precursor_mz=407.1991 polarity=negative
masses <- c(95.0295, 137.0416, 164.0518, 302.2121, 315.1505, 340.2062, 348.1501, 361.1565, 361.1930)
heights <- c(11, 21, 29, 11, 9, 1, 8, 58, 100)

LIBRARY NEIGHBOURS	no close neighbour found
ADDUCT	[M+HCOO]-
FORMULA	C20H27FN2O3
FRAGMENTS	361.1930 C20H26FN2O3-, 95.0295 C6H4F-
SMILES	C12(CCCO1)C(NC(=O)NC1CC(c3cccc(F)c3)C1)CC2OCC
NAME	3-{3-ethoxy-5-oxaspiro[3.4]octan-1-yl}-1-[(1r,3r)-3-(3-fluorophenyl)cyclobutyl]urea
INSTRUMENT	Bruker timsTOF Pro 2
COLLISION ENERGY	stepped 20/40/60 eV
CCS	219.0
